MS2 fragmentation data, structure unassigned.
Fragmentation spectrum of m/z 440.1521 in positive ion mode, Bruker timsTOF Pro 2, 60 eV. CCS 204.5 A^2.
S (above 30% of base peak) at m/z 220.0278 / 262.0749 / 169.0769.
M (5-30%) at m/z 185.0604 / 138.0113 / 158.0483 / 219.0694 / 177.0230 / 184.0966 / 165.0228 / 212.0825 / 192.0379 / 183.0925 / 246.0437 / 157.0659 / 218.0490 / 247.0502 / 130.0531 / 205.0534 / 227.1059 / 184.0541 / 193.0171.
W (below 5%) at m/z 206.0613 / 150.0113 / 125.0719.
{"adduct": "[M+H]+", "formula": "C19H26ClN5O3S", "smiles": "CCNS(=O)(=O)C1CCN(C(=O)Nc2cnn(-c3ccccc3Cl)c2C(C)C)C1", "name": "N-[1-(2-chlorophenyl)-5-(propan-2-yl)-1H-pyrazol-4-yl]-3-(ethylsulfamoyl)pyrrolidine-1-carboxamide"}
